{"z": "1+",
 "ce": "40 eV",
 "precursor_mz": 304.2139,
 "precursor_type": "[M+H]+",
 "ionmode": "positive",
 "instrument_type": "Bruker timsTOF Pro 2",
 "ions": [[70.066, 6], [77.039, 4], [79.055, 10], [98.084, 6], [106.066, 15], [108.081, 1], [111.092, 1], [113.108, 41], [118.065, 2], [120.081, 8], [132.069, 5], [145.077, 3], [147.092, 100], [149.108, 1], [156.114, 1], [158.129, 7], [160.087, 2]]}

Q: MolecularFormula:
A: C16H25N5O
Q: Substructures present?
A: amide, tertiary amine, piperazine, pyrimidine
Q: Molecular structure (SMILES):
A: Cc1ncc2c(n1)CCCC2NC(=O)CN1CCN(C)CC1
